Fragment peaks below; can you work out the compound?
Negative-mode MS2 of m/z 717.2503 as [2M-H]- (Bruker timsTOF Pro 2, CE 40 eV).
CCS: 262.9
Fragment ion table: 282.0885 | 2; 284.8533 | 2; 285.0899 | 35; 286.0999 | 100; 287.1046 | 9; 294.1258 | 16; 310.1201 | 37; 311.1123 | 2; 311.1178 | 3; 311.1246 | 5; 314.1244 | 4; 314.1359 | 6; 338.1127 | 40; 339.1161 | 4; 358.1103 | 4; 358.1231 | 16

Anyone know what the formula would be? C18H18FN3O4. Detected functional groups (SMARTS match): carboxylic acid, amide, benzene ring, pyrimidine, aryl fluoride. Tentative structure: c12cncnc1CCC(C(=O)Nc1ccc(OC(C)C(=O)O)c(F)c1)C2.
